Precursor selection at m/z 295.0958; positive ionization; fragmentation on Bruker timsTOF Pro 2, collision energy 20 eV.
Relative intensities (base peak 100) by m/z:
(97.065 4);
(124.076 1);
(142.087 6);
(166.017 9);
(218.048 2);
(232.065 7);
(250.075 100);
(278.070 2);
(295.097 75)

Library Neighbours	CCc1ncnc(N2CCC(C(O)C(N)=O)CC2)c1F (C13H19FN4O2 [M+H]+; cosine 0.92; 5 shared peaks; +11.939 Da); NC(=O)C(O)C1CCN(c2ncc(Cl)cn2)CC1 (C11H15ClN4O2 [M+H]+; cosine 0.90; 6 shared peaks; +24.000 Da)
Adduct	[M+H]+
Candidate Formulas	C13H15ClN4O2 (+0.6 ppm), C12H20Cl2N2O2 (-5.6 ppm), C9H11ClN10 (+9.7 ppm); 48 CHNOPSFCl formulas within 10 ppm
Formula	C13H15ClN4O2
Smiles	N#Cc1cnc(N2CCC(C(O)C(N)=O)CC2)c(Cl)c1
